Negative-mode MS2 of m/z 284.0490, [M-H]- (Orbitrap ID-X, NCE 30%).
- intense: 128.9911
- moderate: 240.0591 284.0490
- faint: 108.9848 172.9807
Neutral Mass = 285.0568
Candidate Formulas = C13H13ClFNO3 (-1.8 ppm), C15H12NO3P (+2.8 ppm), C14H8F5N (-5.0 ppm); 19 CHNOPSFCl formulas within 5 ppm
Formula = C13H13ClFNO3
Neutral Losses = CO2 (carbon dioxide) to 240.0591
Smiles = CC1(C(=O)O)CCN(C(=O)c2ccc(Cl)cc2F)C1
